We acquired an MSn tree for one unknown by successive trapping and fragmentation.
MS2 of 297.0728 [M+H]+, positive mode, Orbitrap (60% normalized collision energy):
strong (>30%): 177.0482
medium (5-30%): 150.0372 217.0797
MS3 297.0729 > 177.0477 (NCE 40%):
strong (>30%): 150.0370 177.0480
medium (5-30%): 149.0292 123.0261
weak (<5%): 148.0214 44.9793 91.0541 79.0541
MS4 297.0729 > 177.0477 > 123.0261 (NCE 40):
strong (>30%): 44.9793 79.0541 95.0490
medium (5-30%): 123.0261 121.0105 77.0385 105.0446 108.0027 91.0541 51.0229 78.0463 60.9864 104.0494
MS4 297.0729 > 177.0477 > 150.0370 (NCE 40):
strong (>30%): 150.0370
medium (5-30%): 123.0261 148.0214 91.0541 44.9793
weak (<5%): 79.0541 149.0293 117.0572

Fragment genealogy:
C13H17N2O2S2+ -(C4H8O2S)-> C9H9N2S+ -(C2H2N2)-> C7H7S+
C13H17N2O2S2+ -(C4H8O2S)-> C9H9N2S+ -(CHN)-> C8H8NS+
Q: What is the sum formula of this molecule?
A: C13H16N2O2S2
Q: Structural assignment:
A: Cc1cccc2nc(N3CCC(S(C)(=O)=O)C3)sc12
